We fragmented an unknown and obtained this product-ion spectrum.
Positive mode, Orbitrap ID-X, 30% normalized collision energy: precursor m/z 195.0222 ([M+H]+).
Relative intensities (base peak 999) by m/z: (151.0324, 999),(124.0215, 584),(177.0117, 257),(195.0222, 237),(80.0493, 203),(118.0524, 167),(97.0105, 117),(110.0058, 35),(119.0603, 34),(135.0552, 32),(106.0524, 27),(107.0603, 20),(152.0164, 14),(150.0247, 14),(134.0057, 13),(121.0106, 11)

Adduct [M+H]+ -> M = 195.0222 - 1.0073 = 194.0149 Da
5 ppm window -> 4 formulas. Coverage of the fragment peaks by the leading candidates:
C8H6N2O2S -0.4 ppm, 100%
C7H8ClFO3 +1.7 ppm, 0%
C8H3F5 -2.9 ppm, 0%
C8H6N2O2S accounts for m/z 151.0324 as C7H7N2S+, something the runner-up C8H3F5 cannot do.
Assigned: C8H6N2O2S; ppm error -0.4; rings + double bonds 7.
Candidate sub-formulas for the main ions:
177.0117 C8H5N2OS+, loss of water (H2O)
151.0324 C7H7N2S+, loss of carbon dioxide (CO2)
Fragment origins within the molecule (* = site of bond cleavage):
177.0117 *C(=O)c1ccc(-c2ccn[nH]2)s1
151.0324 *c1ccc(-c2ccn[nH]2)s1
Everything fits O=C(O)c1ccc(-c2ccn[nH]2)s1, a C8H6N2O2S molecule.
